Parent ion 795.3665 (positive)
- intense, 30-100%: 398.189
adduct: [2M+H]+
neutral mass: 397.1802
formula: C22H24FN3O3
instrument: Bruker timsTOF Pro 2
collision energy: stepped 20/40/60 eV
ccs: 278.4
